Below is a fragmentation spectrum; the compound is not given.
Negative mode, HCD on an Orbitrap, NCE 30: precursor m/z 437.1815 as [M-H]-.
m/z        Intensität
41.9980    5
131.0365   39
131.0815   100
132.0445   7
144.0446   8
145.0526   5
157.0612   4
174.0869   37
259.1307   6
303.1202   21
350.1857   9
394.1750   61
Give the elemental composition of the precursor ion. C23H25N4O5-. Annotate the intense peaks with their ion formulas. 394.1750 C22H24N3O4-, 350.1857 C21H24N3O2-, 303.1202 C15H17N3O4-, 174.0869 C6H12N3O3-, 131.0815 C5H11N2O2-. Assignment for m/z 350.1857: C21H24N3O2-. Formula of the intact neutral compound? C23H26N4O5. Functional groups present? carboxylic acid, amide, urea, benzene ring, indole. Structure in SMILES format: NC(=O)NCCCC(NC(=O)Cn1ccc2ccc(OCc3ccccc3)cc21)C(=O)O. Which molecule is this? EiM08-12174.
